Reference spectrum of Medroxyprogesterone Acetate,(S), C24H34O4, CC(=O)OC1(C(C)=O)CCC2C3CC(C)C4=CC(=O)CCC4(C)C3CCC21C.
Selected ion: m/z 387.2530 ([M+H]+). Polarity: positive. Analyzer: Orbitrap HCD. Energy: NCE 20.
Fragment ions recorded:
327.232 : 100 = C22H31O2+,
285.221 : 59 = C20H29O+,
123.080 : 46 = C8H11O+,
387.253 : 29 = C24H35O4+,
309.220 : 28 = C22H29O+,
97.064 : 21 = C6H9O+,
267.210 : 20 = C20H27+,
105.069 : 17 = C8H9+,
205.159 : 16 = C14H21O+
